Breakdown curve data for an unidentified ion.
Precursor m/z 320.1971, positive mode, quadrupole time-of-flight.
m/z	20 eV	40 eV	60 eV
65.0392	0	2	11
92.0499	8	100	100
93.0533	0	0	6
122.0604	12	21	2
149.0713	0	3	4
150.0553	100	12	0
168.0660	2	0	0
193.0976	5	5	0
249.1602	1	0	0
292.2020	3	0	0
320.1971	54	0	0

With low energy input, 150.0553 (C8H8NO2+) is the prominent product ion; with high energy input, 92.0499 (C6H6N+) is.
Note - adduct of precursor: [M+H]+
Fragmentation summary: 150.0553 C8H8NO2+; 122.0604 C7H8NO+; 92.0499 C6H6N+; 65.0392 C5H5+
Deduce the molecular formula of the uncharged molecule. C17H25N3O3
Please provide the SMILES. COc1cc(C)cnc1C(=O)N1CCN(CC(C)C)C(=O)C1C
Exam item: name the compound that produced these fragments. 4-(3-methoxy-5-methylpyridine-2-carbonyl)-3-methyl-1-(2-methylpropyl)piperazin-2-one
